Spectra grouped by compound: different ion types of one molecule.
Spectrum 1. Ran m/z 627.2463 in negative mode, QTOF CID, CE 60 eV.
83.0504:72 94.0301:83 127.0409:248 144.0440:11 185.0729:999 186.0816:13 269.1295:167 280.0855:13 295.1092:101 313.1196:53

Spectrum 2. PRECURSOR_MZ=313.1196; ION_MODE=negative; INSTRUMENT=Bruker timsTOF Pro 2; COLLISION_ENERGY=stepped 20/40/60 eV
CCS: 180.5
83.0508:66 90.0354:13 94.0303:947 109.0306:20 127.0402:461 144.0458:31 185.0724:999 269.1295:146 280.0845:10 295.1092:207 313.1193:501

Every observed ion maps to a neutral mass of 314.1268 from 627.2463 as [2M-H]-, 314.1269 from 313.1196 as [M-H]-.
Formula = C17H18N2O4
Fragments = from the [2M-H]- precursor, 295.1092 C17H15N2O3-, 269.1295 C16H17N2O2-, 185.0729 C11H9N2O-, 127.0409 C6H7O3-, 94.0301 C5H4NO-
Name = 2,2-dimethyl-3-{[3-(pyridin-2-yloxy)phenyl]carbamoyl}propanoic acid
Smiles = CC(C)(CC(=O)Nc1cccc(Oc2ccccn2)c1)C(=O)O
